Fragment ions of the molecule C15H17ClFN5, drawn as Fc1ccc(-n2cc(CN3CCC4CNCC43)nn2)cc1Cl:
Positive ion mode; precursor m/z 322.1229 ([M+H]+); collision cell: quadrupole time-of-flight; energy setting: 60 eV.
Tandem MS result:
82.065 | 18 C5H8N+; 94.065 | 25 C6H8N+; 96.081 | 100 C6H10N+; 99.023 | 31; 119.029 | 29; 120.037 | 43; 125.108 | 65 C7H13N2+; 126.034 | 77; 128.991 | 22 C6H3ClF+; 146.041 | 51; 147.048 | 91; 154.041 | 22; 182.018 | 26
